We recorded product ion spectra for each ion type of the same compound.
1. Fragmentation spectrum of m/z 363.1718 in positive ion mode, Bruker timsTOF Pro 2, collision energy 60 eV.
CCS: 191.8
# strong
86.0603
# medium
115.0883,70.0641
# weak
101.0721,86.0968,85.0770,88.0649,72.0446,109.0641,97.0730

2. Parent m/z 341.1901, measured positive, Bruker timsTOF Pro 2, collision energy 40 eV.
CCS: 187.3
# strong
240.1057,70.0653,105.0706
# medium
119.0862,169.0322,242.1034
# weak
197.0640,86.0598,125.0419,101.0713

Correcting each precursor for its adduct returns 340.1826 from 363.1718 as [M+Na]+, 340.1828 from 341.1901 as [M+H]+.
1. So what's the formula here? C17H28N2O3S
2. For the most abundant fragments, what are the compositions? from the [M+H]+ precursor, 240.1057 C12H18NO2S+; 197.0640 C10H13O2S+; 169.0322 C8H9O2S+; 105.0706 C8H9+; 70.0653 C4H8N+
3. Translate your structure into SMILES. Cc1ccc(C)c(S(=O)(=O)CCN(C)CC(=O)NC(C)(C)C)c1
